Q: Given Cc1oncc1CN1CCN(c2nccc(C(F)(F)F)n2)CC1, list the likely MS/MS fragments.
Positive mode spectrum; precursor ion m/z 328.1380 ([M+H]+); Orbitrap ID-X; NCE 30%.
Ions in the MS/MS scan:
**TALL (over 30%)** 96.0442 [C5H6NO+], 233.1009 [C9H12F3N4+], 190.0585 [C7H7F3N3+]
**MEDIUM (5 to 30%)** 54.0337 [C3H4N+], 232.0693, 231.0853 [C9H10F3N4+], 97.0756 [C5H9N2+]
**SHORT (up to 5%)** 43.0178
